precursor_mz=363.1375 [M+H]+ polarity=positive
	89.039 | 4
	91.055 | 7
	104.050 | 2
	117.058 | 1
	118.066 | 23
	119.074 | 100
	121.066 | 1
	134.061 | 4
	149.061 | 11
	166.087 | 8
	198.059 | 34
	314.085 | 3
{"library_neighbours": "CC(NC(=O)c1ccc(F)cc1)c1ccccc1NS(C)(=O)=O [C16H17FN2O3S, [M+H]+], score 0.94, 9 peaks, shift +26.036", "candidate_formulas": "C18H22N2O4S (+0.5 ppm), C11H19FN8O3S (+4.8 ppm), C10H21ClF2N6O4 (+5.9 ppm), C16H19FN6OS (-6.3 ppm), C14H22N2O9 (-6.4 ppm); 100 CHNOPSFCl formulas within 10 ppm", "formula": "C18H22N2O4S", "fragments": "198.059 C9H12NO2S+, 119.074 C8H9N+, 118.066 C8H8N+", "diagnostic_ions": "91.055 = benzyl/tropylium", "smiles": "COCc1cccc(C(=O)NC(C)c2ccccc2NS(C)(=O)=O)c1", "instrument": "Bruker timsTOF Pro 2", "collision_energy": "stepped 20/40/60 eV", "ccs": "187.8"}
